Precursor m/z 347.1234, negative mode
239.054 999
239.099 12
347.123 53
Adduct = [M-H]-
Formula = C16H15F3N6
Fragments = 239.054 C10H6F3N4-
Smiles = Cc1c(CNc2cc(C(F)(F)F)nc(-c3cccnc3)n2)cnn1C
Instrument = Orbitrap ID-X
Collision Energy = NCE 30%
